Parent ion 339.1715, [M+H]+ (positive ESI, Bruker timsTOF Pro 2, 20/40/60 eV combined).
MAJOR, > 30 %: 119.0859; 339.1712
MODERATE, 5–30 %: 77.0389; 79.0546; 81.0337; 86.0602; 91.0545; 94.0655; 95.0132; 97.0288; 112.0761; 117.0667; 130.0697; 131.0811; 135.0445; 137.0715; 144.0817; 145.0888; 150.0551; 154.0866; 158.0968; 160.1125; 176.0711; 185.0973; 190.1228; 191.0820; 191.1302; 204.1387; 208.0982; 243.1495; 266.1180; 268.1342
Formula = C20H22N2O3
Smiles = c1coc(-c2cc(CN3CCOC(c4ccc(C)cc4C)C3)no2)c1
